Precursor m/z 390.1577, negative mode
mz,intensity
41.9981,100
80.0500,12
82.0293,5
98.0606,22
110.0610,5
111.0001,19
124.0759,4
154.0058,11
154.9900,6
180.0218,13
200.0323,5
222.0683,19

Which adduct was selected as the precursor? [M-H]-
What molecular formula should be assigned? C20H26ClN3O3
Proposed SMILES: CC(C)N1CC(NC(=O)C2CCCN(C(=O)c3ccc(Cl)cc3)C2)CC1=O
Instrument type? Orbitrap ID-X
Collision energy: NCE 60%
